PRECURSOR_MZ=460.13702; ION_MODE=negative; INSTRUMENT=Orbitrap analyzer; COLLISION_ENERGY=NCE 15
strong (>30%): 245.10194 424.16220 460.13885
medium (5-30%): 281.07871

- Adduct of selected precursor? [M+Cl]-
- Assigned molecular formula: C19H22F3N5O3
- Please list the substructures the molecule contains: methoxy; urea; benzene ring; piperidine; pyrimidine; trifluoromethyl
- Structure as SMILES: COc1ccc(NC(=O)N2CCC(Nc3cc(C(F)(F)F)ncn3)CC2)cc1OC
